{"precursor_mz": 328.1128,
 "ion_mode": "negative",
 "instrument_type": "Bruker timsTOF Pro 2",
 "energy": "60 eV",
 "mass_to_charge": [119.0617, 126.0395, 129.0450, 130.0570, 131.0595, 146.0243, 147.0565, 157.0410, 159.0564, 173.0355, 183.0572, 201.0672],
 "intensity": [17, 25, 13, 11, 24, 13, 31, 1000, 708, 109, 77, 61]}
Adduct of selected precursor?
[M-H]-
Candidate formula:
C17H19N3O2S
Any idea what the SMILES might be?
CC(C)c1ncc(C(=O)Nc2ccc3c(c2)CCCC(=O)N3)s1
